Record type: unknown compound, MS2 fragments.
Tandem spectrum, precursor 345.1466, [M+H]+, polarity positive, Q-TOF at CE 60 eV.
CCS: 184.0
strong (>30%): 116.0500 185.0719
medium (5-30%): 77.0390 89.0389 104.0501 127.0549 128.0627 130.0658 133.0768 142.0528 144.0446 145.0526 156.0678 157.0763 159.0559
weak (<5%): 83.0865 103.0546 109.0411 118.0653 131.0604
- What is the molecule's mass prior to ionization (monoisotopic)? 344.1386
- Molecular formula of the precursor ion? C19H17N6O+
- What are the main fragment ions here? 185.0719 C11H9N2O+; 157.0763 C10H9N2+; 156.0678 C10H8N2+; 142.0528 C9H6N2+; 109.0411 C5H5N2O+; 77.0390 C6H5+
- Suggest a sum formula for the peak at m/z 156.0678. C10H8N2+
- Assign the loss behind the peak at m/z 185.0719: C8H8N4
- Which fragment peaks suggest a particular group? 77.0390 = phenyl
- What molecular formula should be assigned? C19H16N6O
- How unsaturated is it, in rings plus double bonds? 15
- What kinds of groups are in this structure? amide; benzene ring; pyrazole
- Propose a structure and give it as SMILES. Cc1nn(-c2ccccc2)cc1C(=O)Nc1nncn1-c1ccccc1
